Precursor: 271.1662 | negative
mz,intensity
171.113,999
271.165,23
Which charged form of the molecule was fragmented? [M-H]-
Formula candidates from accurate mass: C13H24N2O4 (-0.5 ppm), C14H25FN2S (+4.5 ppm)
What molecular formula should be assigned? C13H24N2O4
In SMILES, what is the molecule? CC(C)(C)OC(=O)N1CCC(CC(N)C(=O)O)CC1
Which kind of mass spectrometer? Orbitrap ID-X
Which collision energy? NCE 45%
